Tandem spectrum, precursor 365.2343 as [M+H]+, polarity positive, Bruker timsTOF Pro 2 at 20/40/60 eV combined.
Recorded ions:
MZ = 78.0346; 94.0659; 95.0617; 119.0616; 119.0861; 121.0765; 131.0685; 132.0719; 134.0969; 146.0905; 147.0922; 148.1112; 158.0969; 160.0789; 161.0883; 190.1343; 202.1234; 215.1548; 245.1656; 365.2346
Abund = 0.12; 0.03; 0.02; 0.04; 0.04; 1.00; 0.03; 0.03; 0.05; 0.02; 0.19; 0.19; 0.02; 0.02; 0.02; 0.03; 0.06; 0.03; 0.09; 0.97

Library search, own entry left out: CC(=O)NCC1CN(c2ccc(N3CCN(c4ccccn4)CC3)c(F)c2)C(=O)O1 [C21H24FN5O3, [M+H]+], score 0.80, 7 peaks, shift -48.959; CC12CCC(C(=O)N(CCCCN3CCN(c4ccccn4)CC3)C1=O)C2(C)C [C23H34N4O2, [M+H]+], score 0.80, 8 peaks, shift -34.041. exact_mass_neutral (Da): 364.2263. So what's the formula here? C22H28N4O. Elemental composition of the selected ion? C22H29N4O+. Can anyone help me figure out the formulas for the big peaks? 245.1656 C15H21N2O+; 202.1234 C13H16NO+; 148.1112 C10H14N+; 147.0922 C9H11N2+; 134.0969 C9H12N+; 121.0765 C7H9N2+; 119.0861 C9H11+; 78.0346 C5H4N+. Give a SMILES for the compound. Cc1cc(C)c(N2CCC(N3CCN(c4ccccn4)CC3)C2=O)c(C)c1. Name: 3-[4-(pyridin-2-yl)piperazin-1-yl]-1-(2,4,6-trimethylphenyl)pyrrolidin-2-one.
